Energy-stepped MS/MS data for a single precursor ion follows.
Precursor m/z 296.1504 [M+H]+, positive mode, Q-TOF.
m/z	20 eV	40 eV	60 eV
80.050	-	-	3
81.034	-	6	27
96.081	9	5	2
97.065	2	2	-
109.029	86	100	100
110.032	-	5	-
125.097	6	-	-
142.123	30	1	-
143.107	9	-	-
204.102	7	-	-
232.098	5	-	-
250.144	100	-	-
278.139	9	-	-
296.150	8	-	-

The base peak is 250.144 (C14H20NO3+) when the collision energy is low and 109.029 (C6H5O2+) when it is high.
1. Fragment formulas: 250.144 C14H20NO3+, 142.123 C8H16NO+, 109.029 C6H5O2+, 81.034 C5H5O+
2. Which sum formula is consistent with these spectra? C15H21NO5
3. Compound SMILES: CCOC1CC(NC(=O)c2coc(C)c2)(C(=O)O)C1(C)C
